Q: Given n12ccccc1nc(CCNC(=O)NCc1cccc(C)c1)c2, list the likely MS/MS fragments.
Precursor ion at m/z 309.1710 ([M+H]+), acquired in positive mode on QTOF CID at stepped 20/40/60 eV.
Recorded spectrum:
High (> 30 %): 145.0766; 188.0827. Mid (5–30 %): 132.0690; 133.0767; 162.1034. Low (≤ 5 %): 78.0345; 105.0707; 131.0610; 309.1717.
Collision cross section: 175.1
